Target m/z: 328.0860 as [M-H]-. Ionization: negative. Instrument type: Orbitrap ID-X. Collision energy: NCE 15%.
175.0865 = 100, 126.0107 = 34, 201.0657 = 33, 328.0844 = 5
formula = C17H16ClN3O2
smiles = CNC(=O)C1Cc2ccccc2N1C(=O)Nc1ccccc1Cl
